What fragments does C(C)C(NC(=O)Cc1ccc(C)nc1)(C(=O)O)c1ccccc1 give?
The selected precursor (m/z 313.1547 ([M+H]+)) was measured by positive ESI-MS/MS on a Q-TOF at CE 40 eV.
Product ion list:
106.066 ... 0.05 <C7H8N+>; 107.074 ... 0.36 <C7H9N+>; 134.061 ... 0.32 <C8H8NO+>; 134.097 ... 0.04 <C9H12N+>; 151.087 ... 1.00 <C8H11N2O+>; 267.151 ... 0.05 <C17H19N2O+>
